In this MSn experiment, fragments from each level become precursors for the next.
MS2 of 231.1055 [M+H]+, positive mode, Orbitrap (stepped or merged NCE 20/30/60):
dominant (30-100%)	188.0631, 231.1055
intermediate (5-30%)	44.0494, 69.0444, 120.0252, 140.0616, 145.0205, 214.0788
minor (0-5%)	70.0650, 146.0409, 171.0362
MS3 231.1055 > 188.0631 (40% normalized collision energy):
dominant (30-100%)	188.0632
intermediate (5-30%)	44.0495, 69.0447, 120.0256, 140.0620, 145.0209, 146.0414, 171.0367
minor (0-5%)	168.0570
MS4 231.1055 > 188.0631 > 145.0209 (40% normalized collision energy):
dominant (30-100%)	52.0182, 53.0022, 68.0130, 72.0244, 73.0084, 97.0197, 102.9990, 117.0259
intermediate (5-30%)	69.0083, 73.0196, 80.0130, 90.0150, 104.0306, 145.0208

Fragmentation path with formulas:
C9H13F2N4O+ -(C2H5N)-> C7H8F2N3O+ -(C2H5N)-> C5H3F2N2O+
FORMULA: C9H12F2N4O
SMILES: O=c1cc(C(F)F)[nH]c(N2CCNCC2)n1
